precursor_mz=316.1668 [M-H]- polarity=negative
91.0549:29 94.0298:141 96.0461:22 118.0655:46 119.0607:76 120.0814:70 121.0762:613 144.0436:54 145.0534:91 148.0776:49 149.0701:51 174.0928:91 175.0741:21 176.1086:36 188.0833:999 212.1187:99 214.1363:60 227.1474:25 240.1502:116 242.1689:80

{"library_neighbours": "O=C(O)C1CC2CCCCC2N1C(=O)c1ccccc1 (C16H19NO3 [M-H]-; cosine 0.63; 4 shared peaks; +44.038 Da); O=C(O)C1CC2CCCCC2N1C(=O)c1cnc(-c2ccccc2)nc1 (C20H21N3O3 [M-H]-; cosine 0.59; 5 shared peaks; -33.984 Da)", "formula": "C17H23N3O3", "smiles": "CCc1nnc(C)cc1C(=O)N1C(C(=O)O)CC2CCCCC21", "instrument": "Bruker timsTOF Pro 2", "collision_energy": "60 eV", "ccs": "177.4"}
